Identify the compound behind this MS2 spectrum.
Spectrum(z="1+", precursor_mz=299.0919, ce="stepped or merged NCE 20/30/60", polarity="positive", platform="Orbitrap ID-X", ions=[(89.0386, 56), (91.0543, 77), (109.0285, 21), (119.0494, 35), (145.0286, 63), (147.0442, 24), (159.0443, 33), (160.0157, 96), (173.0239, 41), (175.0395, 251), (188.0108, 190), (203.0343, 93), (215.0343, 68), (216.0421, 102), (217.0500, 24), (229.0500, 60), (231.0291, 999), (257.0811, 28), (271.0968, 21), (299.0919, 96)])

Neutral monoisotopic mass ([M+H-H2O]+): 299.0919 + 17.0033 = 316.0952 Da
Mass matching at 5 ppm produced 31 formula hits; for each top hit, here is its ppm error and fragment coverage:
C8H18FN4O6P +1.2 ppm, 83%
C17H16O6 +1.6 ppm, 100%
C15H18F2O3S +2.3 ppm, 98%
In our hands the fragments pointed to C17H16O6: +1.6 ppm, RDBE 10.
With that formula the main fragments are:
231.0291 C12H7O5+, loss of isoprene (C5H8)
229.0500 C13H9O4+, loss of C4H6O
216.0421 C12H8O4+, loss of C5H7O
215.0343 C12H7O4+, loss of C5H8O
203.0343 C11H7O4+, loss of C6H8O
188.0108 C10H4O4+, loss of C7H11O
175.0395 C10H7O3+, loss of C7H8O2
The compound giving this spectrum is Apaensin, C17H16O6, SMILES C=C(C)C(O)COc1c2ccoc2c(OC)c2oc(=O)ccc12.
Which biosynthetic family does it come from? Shikimates and Phenylpropanoids; Coumarins
Which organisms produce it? Angelica dahurica
